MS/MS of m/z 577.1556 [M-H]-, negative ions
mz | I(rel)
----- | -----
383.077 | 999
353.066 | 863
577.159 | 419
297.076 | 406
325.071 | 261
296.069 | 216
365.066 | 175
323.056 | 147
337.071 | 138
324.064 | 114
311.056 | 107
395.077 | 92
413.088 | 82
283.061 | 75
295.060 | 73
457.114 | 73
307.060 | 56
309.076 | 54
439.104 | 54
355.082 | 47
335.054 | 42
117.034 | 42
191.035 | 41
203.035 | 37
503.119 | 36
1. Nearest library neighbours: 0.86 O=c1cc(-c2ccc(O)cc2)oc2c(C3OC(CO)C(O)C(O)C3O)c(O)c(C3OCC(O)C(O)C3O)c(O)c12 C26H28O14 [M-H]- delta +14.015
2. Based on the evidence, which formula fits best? C27H30O14
3. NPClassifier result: Shikimates and Phenylpropanoids > Flavonoids > Flavones
4. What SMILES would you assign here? CC1OC(c2c(O)c(C3OC(CO)C(O)C(O)C3O)c3oc(-c4ccc(O)cc4)cc(=O)c3c2O)C(O)C(O)C1O
5. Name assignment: Isoviolanthin
6. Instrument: Orbitrap ID-X
7. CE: NCE 20/45/60 merged
